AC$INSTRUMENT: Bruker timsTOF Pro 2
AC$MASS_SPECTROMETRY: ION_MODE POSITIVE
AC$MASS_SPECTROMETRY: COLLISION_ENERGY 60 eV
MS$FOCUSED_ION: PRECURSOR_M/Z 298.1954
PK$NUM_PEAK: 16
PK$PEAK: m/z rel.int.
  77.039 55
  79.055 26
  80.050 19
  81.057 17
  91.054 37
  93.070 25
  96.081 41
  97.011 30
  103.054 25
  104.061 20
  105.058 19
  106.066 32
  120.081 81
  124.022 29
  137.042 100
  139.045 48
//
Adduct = [M+H]+
Formula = C15H27N3OS
Rdbe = 4
Groups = secondary amine, tertiary amine, morpholine, thiazole
Smiles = CCN1CCOC(CNCc2cnc(C(C)(C)C)s2)C1
